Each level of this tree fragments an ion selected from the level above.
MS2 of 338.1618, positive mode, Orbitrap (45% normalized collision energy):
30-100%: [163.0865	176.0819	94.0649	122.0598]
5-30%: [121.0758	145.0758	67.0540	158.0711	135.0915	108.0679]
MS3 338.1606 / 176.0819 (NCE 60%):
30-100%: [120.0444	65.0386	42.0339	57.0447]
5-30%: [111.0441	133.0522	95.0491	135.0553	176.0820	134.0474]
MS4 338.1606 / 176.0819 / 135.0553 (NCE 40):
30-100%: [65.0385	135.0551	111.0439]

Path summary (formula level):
C18H20N5O2+, minus C9H10N2O gives C9H10N3O+, minus C2H3N gives C7H7N2O+
Adduct	[M+H]+
Formula	C18H19N5O2
Smiles	Cc1ncc(C(=O)Oc2ccc(-c3ncn(C)n3)cc2)c(C(C)C)n1
